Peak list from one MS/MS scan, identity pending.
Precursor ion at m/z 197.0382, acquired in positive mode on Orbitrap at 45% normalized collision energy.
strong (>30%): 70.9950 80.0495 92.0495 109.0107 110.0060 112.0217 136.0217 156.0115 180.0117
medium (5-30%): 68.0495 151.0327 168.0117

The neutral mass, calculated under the [M+H]+ assumption, is 197.0382 - 1.0073 = 196.0309 Da.
Tolerance 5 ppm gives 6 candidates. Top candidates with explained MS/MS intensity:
C6H2F2N6 +0.1 ppm, 10%
C8H5F5 -1.1 ppm, 0%
C8H8N2O2S +1.4 ppm, 100%
C5H9FN2O3S -4.4 ppm, 36%
Alternative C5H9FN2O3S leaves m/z 136.0217 unexplained; C8H8N2O2S annotates it as C7H6NS+.
Most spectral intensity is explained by C8H8N2O2S; it sits at +1.4 ppm with RDBE 6.
Peak-by-peak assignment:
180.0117 C8H6NO2S+, loss of ammonia (H3N)
151.0327 C7H7N2S+, loss of formic acid (or H2O + CO) (CH2O2)
136.0217 C7H6NS+, loss of CH3NO2
Likely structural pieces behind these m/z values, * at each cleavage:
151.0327 *c1cc2c(C)nn(C)c2s1
Output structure Cc1nn(C)c2sc(C(=O)O)cc12, formula C8H8N2O2S.
